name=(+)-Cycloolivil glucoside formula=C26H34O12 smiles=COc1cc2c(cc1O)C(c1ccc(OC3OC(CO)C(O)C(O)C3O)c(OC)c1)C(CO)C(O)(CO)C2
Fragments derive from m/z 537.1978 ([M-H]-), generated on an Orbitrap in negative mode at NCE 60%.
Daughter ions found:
strong (>30%): 189.055 203.071 241.050 256.073 257.081
